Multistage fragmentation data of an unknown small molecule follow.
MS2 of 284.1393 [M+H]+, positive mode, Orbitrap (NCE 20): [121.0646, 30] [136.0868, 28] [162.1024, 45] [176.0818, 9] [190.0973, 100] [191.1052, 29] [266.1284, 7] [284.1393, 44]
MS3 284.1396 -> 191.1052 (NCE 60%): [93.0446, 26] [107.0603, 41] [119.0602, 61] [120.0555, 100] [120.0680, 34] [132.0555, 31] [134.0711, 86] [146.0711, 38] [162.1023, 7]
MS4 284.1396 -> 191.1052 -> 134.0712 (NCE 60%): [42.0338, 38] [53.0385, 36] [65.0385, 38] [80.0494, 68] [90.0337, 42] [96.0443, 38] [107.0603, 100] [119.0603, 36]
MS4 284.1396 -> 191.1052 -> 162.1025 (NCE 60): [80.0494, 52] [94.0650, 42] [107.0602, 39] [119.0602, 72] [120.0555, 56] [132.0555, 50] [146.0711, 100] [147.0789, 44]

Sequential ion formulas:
C16H18N3O2+ -(C6H5O)-> C10H13N3O+ -(C3H5O)-> C7H8N3+
C16H18N3O2+ -(C6H5O)-> C10H13N3O+ -(CHO)-> C9H12N3+
{"formula": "C16H17N3O2", "smiles": "CC(Oc1ccccc1)C(=O)Nc1nccnc1C1CC1"}
